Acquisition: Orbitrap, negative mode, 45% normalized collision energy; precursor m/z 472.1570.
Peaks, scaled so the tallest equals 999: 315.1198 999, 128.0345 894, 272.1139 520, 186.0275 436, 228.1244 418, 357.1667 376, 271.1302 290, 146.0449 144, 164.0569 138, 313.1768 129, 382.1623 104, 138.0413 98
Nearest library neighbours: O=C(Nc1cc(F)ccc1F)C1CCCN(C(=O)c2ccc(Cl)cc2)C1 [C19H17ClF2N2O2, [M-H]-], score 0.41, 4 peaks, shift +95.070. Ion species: [M-H]-. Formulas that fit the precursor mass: C22H25FN5O4P (+3.1 ppm), C20H23N7O7 (-3.4 ppm), C14H29FN7O6PS (+4.5 ppm), C17H26ClFN9O2P (+4.9 ppm); 127 CHNOPSFCl formulas within 5 ppm. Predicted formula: C20H23N7O7. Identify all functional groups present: carboxylic acid; amide; aniline nitrogen; benzene ring; pyrimidine. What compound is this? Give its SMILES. Nc1nc(=O)c2c([nH]1)NCC(CNc1ccc(C(=O)NC(CCC(=O)O)C(=O)O)cc1)N2C=O. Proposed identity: Calcium levofolinate. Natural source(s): Homo sapiens.
